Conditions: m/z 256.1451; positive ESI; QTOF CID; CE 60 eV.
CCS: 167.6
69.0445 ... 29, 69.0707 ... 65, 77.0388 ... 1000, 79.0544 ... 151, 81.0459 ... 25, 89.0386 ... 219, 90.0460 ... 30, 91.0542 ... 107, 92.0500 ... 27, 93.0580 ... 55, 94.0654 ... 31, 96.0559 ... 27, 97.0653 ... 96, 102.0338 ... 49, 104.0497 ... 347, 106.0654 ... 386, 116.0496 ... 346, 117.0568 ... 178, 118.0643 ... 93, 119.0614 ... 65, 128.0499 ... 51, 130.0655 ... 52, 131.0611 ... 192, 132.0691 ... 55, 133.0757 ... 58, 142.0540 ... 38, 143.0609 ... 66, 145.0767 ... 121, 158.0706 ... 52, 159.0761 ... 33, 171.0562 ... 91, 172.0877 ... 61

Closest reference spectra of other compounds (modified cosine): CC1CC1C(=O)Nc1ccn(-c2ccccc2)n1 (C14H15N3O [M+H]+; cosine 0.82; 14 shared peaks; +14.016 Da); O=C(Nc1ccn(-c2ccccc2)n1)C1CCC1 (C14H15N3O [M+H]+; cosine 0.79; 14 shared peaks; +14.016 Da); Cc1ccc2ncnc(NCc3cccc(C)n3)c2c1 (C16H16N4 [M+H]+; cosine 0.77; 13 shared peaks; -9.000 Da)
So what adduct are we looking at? [M+H]+
Possible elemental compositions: C15H17N3O (+2.6 ppm), C13H22NO2P (-3.9 ppm), C14H22ClNO (-4.6 ppm), C11H23ClFNO2 (-9.1 ppm); 11 CHNOPSFCl formulas within 10 ppm
MolecularFormula: C15H17N3O
For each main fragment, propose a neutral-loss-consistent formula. 145.0767 C9H9N2+, 79.0544 C6H7+, 77.0388 C6H5+
Determine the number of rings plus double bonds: 9
Structure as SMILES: c1ccccc1-n1cc(NC(=O)C2CC2(C)C)cn1
Identity: 2,2-dimethyl-N-(1-phenyl-1H-pyrazol-4-yl)cyclopropane-1-carboxamide
